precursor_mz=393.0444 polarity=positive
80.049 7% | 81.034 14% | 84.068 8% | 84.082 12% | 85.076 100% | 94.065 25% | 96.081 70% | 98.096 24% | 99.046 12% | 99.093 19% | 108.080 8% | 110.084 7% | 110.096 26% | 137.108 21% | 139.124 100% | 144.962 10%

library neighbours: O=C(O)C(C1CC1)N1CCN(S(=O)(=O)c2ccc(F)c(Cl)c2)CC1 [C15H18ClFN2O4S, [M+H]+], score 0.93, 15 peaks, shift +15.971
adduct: [M+H]+
formula: C15H18Cl2N2O4S
fragments: 139.124 C8H15N2+, 110.096 C7H12N+, 96.081 C6H10N+, 94.065 C6H8N+, 85.076 C4H9N2+
groups: carboxylic acid, tertiary amine, sulfonamide, benzene ring, piperazine, aryl chloride
smiles: O=C(O)C(C1CC1)N1CCN(S(=O)(=O)c2ccc(Cl)c(Cl)c2)CC1
name: 2-cyclopropyl-2-[4-(3,4-dichlorobenzenesulfonyl)piperazin-1-yl]acetic acid
instrument: Bruker timsTOF Pro 2
collision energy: 60 eV
ccs: 190.2
